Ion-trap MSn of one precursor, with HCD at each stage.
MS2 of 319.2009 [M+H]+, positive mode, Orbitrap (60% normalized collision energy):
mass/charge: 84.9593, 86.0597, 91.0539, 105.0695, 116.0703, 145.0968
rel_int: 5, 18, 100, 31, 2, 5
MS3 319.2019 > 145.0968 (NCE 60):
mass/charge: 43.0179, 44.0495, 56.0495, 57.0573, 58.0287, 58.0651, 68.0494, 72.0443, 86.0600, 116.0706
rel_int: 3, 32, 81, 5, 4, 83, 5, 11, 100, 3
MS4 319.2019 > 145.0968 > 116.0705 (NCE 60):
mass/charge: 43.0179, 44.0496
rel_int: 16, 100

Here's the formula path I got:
C18H27N2O3+ -(C12H14O)-> C6H13N2O2+ -(CH3N)-> C5H10NO2+
1. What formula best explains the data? C18H26N2O3
2. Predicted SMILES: CNC(=O)C1CN(C(=O)C(Cc2ccccc2)C(C)C)CCO1
